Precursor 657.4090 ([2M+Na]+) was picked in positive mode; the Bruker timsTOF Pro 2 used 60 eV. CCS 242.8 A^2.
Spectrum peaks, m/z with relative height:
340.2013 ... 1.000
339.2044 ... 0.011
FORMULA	C18H27N3O2
PRECURSOR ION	C36H54N6NaO4+
